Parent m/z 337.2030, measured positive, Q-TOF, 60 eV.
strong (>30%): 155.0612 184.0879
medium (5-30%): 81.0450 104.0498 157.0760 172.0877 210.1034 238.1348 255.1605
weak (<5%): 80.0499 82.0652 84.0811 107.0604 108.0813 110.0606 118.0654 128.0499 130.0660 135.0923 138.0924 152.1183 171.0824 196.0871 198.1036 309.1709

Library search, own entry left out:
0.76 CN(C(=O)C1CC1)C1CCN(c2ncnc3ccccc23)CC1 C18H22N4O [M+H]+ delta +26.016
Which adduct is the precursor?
[M+H]+
Formula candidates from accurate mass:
C20H24N4O (+2.1 ppm), C12H28N6O3S (+4.1 ppm), C13H21FN10 (+6.7 ppm), C18H34Cl2O (-8.8 ppm); 25 CHNOPSFCl formulas within 10 ppm
Elemental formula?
C20H24N4O
Give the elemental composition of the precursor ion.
C20H25N4O+
What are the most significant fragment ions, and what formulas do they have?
238.1348 C15H16N3+, 184.0879 C11H10N3+, 155.0612 C10H7N2+
Telltale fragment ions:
84.0811 = tetrahydropyridinium (piperidine type)
Inferred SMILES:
O=C(NC1CCN(c2ccnc(-c3ccccc3)n2)CC1)C1CCC1
